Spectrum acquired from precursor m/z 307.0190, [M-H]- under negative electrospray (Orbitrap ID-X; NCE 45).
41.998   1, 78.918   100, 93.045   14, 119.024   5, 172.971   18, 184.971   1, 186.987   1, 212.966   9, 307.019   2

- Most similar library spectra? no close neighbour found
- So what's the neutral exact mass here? 308.0273
- What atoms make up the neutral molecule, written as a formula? C12H13BrN4O
- Characteristic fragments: 78.918 = bromide
- Structural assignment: Cc1nn(CC(=O)Nc2cccnc2)c(C)c1Br
